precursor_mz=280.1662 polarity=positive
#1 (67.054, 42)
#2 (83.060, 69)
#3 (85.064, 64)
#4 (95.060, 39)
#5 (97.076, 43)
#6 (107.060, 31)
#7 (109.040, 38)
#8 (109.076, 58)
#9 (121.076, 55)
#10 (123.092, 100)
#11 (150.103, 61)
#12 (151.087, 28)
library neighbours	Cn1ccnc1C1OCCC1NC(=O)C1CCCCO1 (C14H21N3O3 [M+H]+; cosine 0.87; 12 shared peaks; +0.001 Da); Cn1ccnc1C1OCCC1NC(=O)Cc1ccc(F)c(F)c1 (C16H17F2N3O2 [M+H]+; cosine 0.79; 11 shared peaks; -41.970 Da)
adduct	[M+H]+
formula	C14H21N3O3
smiles	C1COC(c2nccn2C)C1NC(=O)C1CCC(C)O1
instrument	Bruker timsTOF Pro 2
collision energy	60 eV
ccs	163.7
